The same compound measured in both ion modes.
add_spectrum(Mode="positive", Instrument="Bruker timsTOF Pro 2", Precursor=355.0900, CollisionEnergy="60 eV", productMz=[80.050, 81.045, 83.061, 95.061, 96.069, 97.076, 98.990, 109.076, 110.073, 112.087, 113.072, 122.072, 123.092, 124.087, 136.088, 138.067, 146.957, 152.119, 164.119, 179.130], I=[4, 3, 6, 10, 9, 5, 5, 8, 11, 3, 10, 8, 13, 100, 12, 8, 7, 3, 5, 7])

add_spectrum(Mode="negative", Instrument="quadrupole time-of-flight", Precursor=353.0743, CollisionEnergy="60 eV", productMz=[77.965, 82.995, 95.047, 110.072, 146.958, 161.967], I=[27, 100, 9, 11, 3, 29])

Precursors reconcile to 354.0827 from 355.0900 as [M+H]+, 354.0816 from 353.0743 as [M-H]-.
FORMULA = C14H18N4O3S2
FRAGMENTS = from the [M-H]- precursor, 161.967 C4H4NO2S2-, 146.958 C4H3O2S2-, 110.072 C5H8N3-, 82.995 C4H3S-, 77.965 NO2S-
NAME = N-[1-(1,3-dimethyl-1H-pyrazol-5-yl)-2-oxopiperidin-3-yl]thiophene-2-sulfonamide
SMILES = Cn1nc(C)cc1N1CCCC(NS(=O)(=O)c2cccs2)C1=O
